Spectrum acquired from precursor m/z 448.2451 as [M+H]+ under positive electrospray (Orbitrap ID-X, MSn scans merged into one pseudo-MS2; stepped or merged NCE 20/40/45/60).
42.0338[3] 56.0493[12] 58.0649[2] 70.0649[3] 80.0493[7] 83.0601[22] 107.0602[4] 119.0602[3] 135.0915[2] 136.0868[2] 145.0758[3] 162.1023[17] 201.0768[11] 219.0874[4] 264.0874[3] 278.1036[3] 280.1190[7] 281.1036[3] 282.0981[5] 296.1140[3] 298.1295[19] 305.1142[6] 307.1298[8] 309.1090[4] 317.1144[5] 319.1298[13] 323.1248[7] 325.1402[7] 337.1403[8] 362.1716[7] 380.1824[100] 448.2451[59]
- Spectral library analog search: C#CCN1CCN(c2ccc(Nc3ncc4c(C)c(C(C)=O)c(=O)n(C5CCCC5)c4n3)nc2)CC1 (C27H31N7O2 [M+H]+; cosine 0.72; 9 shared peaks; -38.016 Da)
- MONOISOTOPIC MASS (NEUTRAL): 447.2383
- From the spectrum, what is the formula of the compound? C24H29N7O2
- Give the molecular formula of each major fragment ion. 380.1824 C19H22N7O2+, 337.1403 C17H17N6O2+, 319.1298 C17H15N6O+, 307.1298 C16H15N6O+, 201.0768 C10H9N4O+, 162.1023 C9H12N3+, 83.0601 C4H7N2+, 56.0493 C3H6N+
- What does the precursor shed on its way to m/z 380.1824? C5H8
- Likely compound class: Piperazines
- Annotated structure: CC(=O)c1c(C)c2cnc(Nc3ccc(N4CCNCC4)cn3)nc2n(C2CCCC2)c1=O
- Give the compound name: Palbociclib
